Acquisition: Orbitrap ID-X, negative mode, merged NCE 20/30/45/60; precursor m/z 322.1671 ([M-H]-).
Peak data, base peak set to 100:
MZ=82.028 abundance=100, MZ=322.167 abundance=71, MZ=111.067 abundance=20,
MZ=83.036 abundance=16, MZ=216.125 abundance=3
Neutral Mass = 323.1746
Precursor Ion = C18H20N5O-
Fragments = 83.036 C2H3N4-, 82.028 C2H2N4-
Formula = C18H21N5O
Rdbe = 11
Groups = aniline nitrogen; benzene ring
Smiles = CCOc1ccc(CNc2ccc(CNc3ncn[nH]3)cc2)cc1
Name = N-{4-[(4-ethoxybenzyl)amino]benzyl}-1H-1,2,4-triazol-5-amine
